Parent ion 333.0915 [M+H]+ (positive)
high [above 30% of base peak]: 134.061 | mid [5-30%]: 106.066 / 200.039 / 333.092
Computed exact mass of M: 332.0831
Possible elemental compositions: C16H16N2O4S (+3.4 ppm), C11H20ClF2N2O3P (-7.8 ppm), C12H20Cl2F2N2O2 (-8.3 ppm), C13H18ClFN4OS (-9.5 ppm); 88 CHNOPSFCl formulas within 10 ppm
Give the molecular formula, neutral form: C16H16N2O4S
Which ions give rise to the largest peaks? 200.039 C8H10NO3S+; 134.061 C8H8NO+; 106.066 C7H8N+
Putative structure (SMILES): O1CCN(S(=O)(=O)c2ccc(C(=O)NC)cc2)c2ccccc21
What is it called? 4-(3,4-dihydro-2H-1,4-benzoxazine-4-sulfonyl)-N-methylbenzamide
Which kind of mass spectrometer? Bruker timsTOF Pro 2
Energy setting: 20 eV
Collision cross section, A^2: 179.3
